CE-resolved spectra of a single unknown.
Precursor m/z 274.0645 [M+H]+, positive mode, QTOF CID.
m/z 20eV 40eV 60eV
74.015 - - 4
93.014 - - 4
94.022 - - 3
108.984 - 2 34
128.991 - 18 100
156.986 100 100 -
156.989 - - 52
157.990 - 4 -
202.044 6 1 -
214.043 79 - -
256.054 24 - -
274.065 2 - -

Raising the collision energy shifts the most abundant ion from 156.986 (C7H3ClFO+) to 128.991 (C6H3ClF+).
Fragments	256.054 C12H12ClFNO2+, 214.043 C10H10ClFNO+, 156.986 C7H3ClFO+, 128.991 C6H3ClF+, 108.984 C6H2Cl+
Formula	C12H13ClFNO3
Smiles	CCN(CCC(=O)O)C(=O)c1cc(Cl)ccc1F
